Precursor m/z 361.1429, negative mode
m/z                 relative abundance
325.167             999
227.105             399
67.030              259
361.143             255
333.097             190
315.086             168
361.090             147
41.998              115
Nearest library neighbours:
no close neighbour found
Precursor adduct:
[M+Cl]-
How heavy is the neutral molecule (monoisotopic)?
326.1743
State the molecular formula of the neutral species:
C18H22N4O2
Report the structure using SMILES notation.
CC(C)n1nccc1C(=O)NC1CCC(=O)NC1c1ccccc1
MS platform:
Orbitrap ID-X
CE:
stepped or merged NCE 15/20/60
